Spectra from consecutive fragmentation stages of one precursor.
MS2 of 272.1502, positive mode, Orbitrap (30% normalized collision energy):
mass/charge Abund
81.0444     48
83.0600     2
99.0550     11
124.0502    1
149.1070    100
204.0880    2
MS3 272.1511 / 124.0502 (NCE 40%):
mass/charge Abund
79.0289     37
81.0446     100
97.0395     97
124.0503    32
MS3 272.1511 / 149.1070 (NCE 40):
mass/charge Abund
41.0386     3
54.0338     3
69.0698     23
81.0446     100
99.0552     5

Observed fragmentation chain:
C14H18N5O+, minus C9H12N2 gives C5H6N3O+
C14H18N5O+, minus C5H5N3O gives C9H13N2+
- State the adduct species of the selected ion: [M+H]+
- Identify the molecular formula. C14H17N5O
- Top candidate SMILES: O=C(NCc1ccn(C2CCCC2)n1)c1cncnc1
